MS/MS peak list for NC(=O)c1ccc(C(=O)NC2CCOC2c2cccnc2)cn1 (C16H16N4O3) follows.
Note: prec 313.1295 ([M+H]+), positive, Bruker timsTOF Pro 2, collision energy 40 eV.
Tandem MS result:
78.0344(0.10) = C5H4N+
92.0510(0.07) = C6H6N+
106.0305(0.07) = C6H4NO+
108.0452(0.07) = C6H6NO+
120.0816(0.14) = C8H10N+
121.0410(0.31) = C6H5N2O+
130.0656(0.19) = C9H8N+
131.0506(0.10) = C9H7O+
147.0685(0.05)
147.0919(0.06) = C9H11N2+
148.0763(1.00) = C9H10NO+
149.0354(0.78) = C7H5N2O2+
191.0823(0.09) = C10H11N2O2+
238.0965(0.05) = C14H12N3O+
250.0974(0.10) = C15H12N3O+
268.1077(0.65) = C15H14N3O2+
